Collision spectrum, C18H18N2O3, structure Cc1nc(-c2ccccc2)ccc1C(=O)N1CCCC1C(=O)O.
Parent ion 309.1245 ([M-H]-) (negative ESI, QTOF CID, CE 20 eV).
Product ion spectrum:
96.0454,42 168.0821,628 209.1080,37 235.0868,36 237.1018,25 263.1200,251 265.1352,999 309.1259,809
